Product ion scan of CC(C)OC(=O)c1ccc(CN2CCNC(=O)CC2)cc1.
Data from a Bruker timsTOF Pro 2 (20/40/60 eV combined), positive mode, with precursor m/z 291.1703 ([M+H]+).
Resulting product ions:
MZ|int|ion
77.039|0.14|C6H5+
79.055|0.03|C6H7+
91.055|0.02|C7H7+
107.050|0.91|C7H7O+
135.045|1.00|C8H7O2+
177.092|0.60|C11H13O2+
206.118|0.03|C12H16NO2+
207.114|0.05|C11H15N2O2+
231.114|0.04|C13H15N2O2+
249.124|0.04|C13H17N2O3+
249.160|0.43|C14H21N2O2+
291.171|0.18|C16H23N2O3+
